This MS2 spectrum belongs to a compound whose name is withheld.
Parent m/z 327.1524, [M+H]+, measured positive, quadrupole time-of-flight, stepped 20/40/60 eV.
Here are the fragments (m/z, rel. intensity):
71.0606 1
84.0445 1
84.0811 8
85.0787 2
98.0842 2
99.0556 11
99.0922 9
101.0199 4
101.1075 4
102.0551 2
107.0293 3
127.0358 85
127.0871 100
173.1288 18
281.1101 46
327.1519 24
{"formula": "C16H20F2N2O3", "smiles": "Fc1c(F)cccc1CC(=O)N1CCCN(C(=O)OCC)CC1"}
